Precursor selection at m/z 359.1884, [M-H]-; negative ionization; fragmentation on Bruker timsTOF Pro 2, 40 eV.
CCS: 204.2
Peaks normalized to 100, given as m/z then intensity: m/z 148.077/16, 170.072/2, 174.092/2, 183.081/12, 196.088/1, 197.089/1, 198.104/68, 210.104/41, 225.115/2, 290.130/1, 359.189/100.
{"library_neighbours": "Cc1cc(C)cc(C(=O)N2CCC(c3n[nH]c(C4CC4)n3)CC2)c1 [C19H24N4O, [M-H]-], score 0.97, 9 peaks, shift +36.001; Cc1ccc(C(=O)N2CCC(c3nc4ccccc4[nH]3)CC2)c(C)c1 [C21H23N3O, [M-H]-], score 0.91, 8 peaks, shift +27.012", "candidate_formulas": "C19H33FOS2 (0.0 ppm), C22H24N4O (+1.8 ppm), C11H24N10O4 (-7.0 ppm); 50 CHNOPSFCl formulas within 10 ppm", "formula": "C22H24N4O", "fragments": "210.104 C13H12N3-; 198.104 C12H12N3-; 148.077 C9H10NO-", "name": "1-(3,5-dimethylbenzoyl)-4-(3-phenyl-1H-1,2,4-triazol-5-yl)piperidine", "smiles": "Cc1cc(C)cc(C(=O)N2CCC(c3nc(-c4ccccc4)n[nH]3)CC2)c1"}
